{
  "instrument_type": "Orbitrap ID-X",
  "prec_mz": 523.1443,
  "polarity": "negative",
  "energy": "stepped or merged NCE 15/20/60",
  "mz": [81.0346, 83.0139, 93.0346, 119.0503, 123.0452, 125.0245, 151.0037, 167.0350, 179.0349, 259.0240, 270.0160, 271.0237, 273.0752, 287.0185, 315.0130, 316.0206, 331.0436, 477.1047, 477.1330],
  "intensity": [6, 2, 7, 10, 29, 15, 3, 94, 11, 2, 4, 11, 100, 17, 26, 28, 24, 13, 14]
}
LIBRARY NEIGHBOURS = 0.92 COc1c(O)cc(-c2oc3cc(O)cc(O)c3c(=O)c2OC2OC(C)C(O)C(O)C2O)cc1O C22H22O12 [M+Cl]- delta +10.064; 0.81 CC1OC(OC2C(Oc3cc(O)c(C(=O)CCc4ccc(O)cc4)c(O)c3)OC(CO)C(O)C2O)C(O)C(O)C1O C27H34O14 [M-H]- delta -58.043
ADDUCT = [M+HCOO]-
CANDIDATE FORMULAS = C19H34Cl2F2N2OS2 (+0.7 ppm), C23H26O11 (-3.0 ppm), C15H26F4N6O3S2 (+3.6 ppm), C17H32FO10PS (+4.8 ppm); 189 CHNOPSFCl formulas within 5 ppm
FORMULA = C23H26O11
PRECURSOR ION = C24H27O13-
FRAGMENTS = 331.0436 C16H11O8-; 273.0752 C15H13O5-; 179.0349 C9H7O4-; 167.0350 C8H7O4-; 125.0245 C6H5O3-; 123.0452 C7H7O2-; 119.0503 C8H7O-; 93.0346 C6H5O-
NP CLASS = Shikimates and Phenylpropanoids / Flavonoids
SMILES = CC(=O)OCC1OC(Oc2cc(O)cc(O)c2C(=O)CCc2ccc(O)cc2)C(O)C(O)C1O
NAME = 1-[2-(6-O-Acetyl-beta-D-glucopyranosyloxy)-4,6-dihydroxyphenyl]-3-(4-hydroxyphenyl)-1-propanone
